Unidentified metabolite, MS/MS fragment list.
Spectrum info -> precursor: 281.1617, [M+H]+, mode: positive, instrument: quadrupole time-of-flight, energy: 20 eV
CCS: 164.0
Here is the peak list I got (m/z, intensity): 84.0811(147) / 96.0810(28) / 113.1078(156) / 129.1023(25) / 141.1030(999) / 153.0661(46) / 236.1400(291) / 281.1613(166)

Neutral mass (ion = [M+H]+): 281.1617 - 1.0073 = 280.1544 Da.
Only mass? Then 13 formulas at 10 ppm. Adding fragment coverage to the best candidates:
C10H21FN4O4 -0.9 ppm, 97%
C13H20N4O3 +3.2 ppm, 100%
C8H21ClN8O +6.2 ppm, 100%
Result: C13H20N4O3 (+3.2 ppm, RDBE 6). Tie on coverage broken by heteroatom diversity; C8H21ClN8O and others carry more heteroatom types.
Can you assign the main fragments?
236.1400 C12H18N3O2+, loss of formamide (or NH3 + CO) (CH3NO)
153.0661 C7H9N2O2+, loss of C6H12N2O
141.1030 C7H13N2O+, loss of C6H8N2O2
113.1078 C6H13N2+, loss of C7H8N2O3
84.0811 C5H10N+, loss of C8H11N3O3; tetrahydropyridinium (piperidine type)
Product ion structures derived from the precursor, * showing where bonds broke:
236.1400 *C1CCCCN1CCC(=O)Nc1cc(C)on1
153.0661 *CCC(=O)Nc1cc(C)on1
141.1030 *CN1CCCCC1C(N)=O
84.0811 *C1CCCCN1*
The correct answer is 1-{2-[(5-methyl-1,2-oxazol-3-yl)carbamoyl]ethyl}piperidine-2-carboxamide, C13H20N4O3, SMILES C1(C(N)=O)CCCCN1CCC(=O)Nc1cc(C)on1.
